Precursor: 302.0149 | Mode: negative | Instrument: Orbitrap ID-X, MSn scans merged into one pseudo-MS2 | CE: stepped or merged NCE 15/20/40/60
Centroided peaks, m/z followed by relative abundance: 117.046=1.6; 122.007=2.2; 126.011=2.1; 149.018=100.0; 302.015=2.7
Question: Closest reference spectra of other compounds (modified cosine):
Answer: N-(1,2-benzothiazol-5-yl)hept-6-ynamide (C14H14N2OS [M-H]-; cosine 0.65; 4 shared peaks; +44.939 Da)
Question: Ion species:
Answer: [M-H]-
Question: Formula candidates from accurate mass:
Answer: C10H9NO10 (-1.5 ppm), C13H12Cl2FNO2 (-2.4 ppm), C14H10ClN3OS (-3.7 ppm); 29 CHNOPSFCl formulas within 5 ppm
Question: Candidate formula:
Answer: C14H10ClN3OS
Question: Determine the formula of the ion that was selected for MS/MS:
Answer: C14H9ClN3OS-
Question: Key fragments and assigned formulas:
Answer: 149.018 C7H5N2S-
Question: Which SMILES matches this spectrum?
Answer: O=C(Nc1nc2ccccc2s1)Nc1ccccc1Cl
